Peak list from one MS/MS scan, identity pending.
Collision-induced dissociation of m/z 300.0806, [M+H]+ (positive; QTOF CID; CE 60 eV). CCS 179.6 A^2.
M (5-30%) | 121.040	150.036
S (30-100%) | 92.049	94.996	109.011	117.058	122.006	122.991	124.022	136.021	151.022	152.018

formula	C15H13N3O2S
smiles	O=C1CCSc2ccc(C(=O)Nc3cccnc3)cc2N1
